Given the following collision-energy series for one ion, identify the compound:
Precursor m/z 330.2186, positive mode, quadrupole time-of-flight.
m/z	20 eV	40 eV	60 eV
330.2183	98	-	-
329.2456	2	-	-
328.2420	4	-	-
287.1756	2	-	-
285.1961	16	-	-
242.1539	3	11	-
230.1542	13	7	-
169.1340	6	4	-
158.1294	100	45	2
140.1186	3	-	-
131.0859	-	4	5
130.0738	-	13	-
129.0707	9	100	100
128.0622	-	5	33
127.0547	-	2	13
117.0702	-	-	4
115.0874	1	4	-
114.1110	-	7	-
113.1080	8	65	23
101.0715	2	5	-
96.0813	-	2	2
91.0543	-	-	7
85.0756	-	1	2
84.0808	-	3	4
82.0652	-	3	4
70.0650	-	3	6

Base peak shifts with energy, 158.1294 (C7H16N3O+) first, then 129.0707 (C10H9+) at the top of the ramp.
ADDUCT	[M+H]+
FRAGMENTS	285.1961 C18H25N2O+, 242.1539 C16H20NO+, 230.1542 C15H20NO+, 158.1294 C7H16N3O+, 129.0707 C10H9+, 128.0622 C10H8+, 127.0547 C10H7+, 113.1080 C6H13N2+
FORMULA	C19H27N3O2
SMILES	NC(=O)CN1CCCN(C(=O)CC2CCc3ccccc3C2)CC1
